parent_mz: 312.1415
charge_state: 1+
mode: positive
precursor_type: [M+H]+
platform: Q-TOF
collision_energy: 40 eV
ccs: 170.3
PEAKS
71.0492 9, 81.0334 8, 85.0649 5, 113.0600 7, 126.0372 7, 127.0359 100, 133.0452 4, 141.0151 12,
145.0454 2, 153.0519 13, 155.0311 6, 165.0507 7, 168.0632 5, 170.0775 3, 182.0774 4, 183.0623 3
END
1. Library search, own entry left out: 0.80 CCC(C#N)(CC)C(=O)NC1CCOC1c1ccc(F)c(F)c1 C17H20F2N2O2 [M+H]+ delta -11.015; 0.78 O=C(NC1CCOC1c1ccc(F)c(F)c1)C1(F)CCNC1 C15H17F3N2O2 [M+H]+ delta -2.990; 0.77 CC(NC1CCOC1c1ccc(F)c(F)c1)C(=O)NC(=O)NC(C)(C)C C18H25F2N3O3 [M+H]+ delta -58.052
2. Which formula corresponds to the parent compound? C16H19F2NO3
3. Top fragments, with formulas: 165.0507 C10H7F2+; 155.0311 C8H5F2O+; 153.0519 C9H7F2+; 141.0151 C7H3F2O+; 127.0359 C7H5F2+; 113.0600 C6H9O2+; 81.0334 C5H5O+; 71.0492 C4H7O+
4. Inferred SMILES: COC(=O)C(NC1CCOC1c1ccc(F)c(F)c1)C1CC1
5. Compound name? rac-methyl 2-cyclopropyl-2-{[(2R,3S)-2-(3,4-difluorophenyl)oxolan-3-yl]amino}acetate
